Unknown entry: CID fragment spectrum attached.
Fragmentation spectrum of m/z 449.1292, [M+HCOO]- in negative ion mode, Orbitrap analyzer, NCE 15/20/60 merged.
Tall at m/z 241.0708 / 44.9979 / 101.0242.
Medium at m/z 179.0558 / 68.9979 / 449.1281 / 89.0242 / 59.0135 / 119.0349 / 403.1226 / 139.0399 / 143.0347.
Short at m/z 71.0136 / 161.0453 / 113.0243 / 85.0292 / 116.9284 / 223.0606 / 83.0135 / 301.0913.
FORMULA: C17H24O11
NAME: Theviridoside
SMILES: COC(=O)C1=COC(OC2OC(CO)C(O)C(O)C2O)C2C(CO)=CCC12O
REPORTED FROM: Thevetia peruviana, Recordia reitzii and 3 more
